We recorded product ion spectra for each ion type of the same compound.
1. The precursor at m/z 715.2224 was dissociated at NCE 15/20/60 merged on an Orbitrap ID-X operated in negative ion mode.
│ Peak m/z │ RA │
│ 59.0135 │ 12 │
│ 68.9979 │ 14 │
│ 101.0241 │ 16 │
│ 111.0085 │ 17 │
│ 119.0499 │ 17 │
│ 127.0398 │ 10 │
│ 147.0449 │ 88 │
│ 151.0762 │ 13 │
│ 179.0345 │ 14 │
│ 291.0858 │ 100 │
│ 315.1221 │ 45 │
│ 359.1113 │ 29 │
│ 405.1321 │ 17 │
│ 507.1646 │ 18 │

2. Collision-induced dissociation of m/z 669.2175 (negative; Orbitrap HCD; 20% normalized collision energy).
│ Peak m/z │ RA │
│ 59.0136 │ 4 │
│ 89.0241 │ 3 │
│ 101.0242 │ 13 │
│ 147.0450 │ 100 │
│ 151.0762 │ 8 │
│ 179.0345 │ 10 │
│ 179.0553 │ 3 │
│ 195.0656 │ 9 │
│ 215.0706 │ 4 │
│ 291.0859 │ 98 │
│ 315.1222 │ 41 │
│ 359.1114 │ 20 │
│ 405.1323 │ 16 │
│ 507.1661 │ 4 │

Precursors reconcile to 670.2242 from 715.2224 as [M+HCOO]-, 670.2248 from 669.2175 as [M-H]-.
Question: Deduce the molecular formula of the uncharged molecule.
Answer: C34H38O14
Question: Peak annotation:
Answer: from the [M+HCOO]- precursor, 507.1646 C28H27O9-, 359.1113 C19H19O7-, 315.1221 C18H19O5-, 291.0858 C15H15O6-, 147.0449 C9H7O2-
Question: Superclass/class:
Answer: Terpene glycosides
Question: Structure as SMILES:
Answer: COC(=O)C1=COC(OC2OC(CO)C(O)C(O)C2O)C(=CCOC(=O)C=Cc2ccccc2)C1CC(=O)OCCc1ccc(O)cc1
